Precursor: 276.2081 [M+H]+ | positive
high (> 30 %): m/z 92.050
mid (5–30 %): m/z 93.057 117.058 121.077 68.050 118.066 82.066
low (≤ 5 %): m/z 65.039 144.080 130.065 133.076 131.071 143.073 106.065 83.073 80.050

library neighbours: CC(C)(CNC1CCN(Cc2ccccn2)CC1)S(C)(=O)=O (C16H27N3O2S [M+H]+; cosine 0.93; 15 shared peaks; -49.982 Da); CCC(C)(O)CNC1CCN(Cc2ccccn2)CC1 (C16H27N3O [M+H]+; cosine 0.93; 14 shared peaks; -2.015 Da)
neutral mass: 275.1998
candidate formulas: C13H26FN3O2 (-0.3 ppm), C15H30ClNO (-2.8 ppm), C16H25N3O (+3.9 ppm), C9H22FN9 (+9.5 ppm); 6 CHNOPSFCl formulas within 10 ppm
formula: C16H25N3O
precursor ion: C16H26N3O+
rdbe: 6
smiles: c1ccc(CN2CCC(NCC3CCCO3)CC2)nc1
instrument: Bruker timsTOF Pro 2
collision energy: 60 eV
ccs: 233.2
